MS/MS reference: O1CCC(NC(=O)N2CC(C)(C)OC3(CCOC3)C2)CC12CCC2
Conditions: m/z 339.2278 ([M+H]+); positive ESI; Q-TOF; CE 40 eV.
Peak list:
79.0549:47[C6H7+] 81.0706:34[C6H9+] 83.0497:45[C5H7O+] 84.0815:100[C5H10N+] 86.0972:11[C5H12N+] 95.0863:16[C7H11+] 98.0604:17[C5H8NO+] 101.0605:60[C5H9O2+] 154.1235:82[C9H16NO+] 170.1185:18[C9H16NO2+] 172.1343:67[C9H18NO2+] 197.1290:17[C10H17N2O2+] 198.1130:26[C10H16NO3+] 215.1404:49[C10H19N2O3+] 271.1653:12[C13H23N2O4+] 339.2277:11[C18H31N2O4+]
CCS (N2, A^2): 180.7
